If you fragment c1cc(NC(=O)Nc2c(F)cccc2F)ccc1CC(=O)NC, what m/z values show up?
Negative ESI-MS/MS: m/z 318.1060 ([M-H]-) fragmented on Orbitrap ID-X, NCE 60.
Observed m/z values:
over 30%: 128.031 [C6H4F2N-], 163.087 [C9H11N2O-]. 5 to 30%: 58.029 [C2H4NO-], 106.065 [C7H8N-], 122.060 [C7H8NO-], 132.045 [C8H6NO-], 133.052 [C8H7NO-].
